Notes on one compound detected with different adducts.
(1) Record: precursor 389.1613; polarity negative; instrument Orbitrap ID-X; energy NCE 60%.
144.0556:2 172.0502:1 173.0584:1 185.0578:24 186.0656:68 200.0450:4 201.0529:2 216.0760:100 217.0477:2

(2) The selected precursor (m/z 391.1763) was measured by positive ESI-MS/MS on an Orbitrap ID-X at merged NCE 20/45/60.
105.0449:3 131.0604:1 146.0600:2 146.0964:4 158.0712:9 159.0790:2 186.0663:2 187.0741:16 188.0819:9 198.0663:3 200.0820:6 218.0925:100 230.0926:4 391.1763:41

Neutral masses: 390.1686 from 389.1613 as [M-H]-, 390.1690 from 391.1763 as [M+H]+.
formula	C22H22N4O3
fragments	from the [M-H]- precursor, 216.0760 C11H10N3O2-; 200.0450 C10H6N3O2-; 186.0656 C10H8N3O-; 185.0578 C10H7N3O-
smiles	COCc1cc(=O)n(CC(=O)Nc2ccc3c(c2)CCC3)c(-c2ccncc2)n1
